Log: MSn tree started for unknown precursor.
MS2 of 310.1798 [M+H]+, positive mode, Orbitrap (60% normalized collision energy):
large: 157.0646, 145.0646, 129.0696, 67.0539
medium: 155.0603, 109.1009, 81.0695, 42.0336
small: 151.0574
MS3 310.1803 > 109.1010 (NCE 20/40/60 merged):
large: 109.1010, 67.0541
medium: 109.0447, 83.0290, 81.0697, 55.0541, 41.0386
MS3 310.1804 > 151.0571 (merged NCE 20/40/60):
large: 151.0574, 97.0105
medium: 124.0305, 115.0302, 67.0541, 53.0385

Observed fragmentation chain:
C20H24NO2+ -(C12H11NO2)-> C8H13+
- Empirical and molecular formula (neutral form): C20H23NO2
- Any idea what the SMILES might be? O=C(COc1ccc2ccccc2c1)NCCC1=CCCCC1
